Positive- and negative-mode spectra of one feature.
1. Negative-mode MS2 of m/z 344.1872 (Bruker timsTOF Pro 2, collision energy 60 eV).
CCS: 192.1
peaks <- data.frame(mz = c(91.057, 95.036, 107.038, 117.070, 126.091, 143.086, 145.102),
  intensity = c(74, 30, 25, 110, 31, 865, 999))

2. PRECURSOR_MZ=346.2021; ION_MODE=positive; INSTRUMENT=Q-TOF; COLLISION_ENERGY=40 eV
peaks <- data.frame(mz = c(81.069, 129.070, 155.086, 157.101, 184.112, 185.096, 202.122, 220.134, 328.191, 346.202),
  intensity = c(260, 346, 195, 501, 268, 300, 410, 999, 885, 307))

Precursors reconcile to 345.1945 from 344.1872 as [M-H]-; 345.1948 from 346.2021 as [M+H]+.
1. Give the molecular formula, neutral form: C20H27NO4
2. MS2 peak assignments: from the [M-H]- precursor, 145.102 C11H13-; 143.086 C11H11-; 126.091 C7H12NO-; 117.070 C9H9-
3. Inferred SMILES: CC1CC(C(=O)N2CCC(Cc3ccccc3C(=O)O)CC2)CCO1
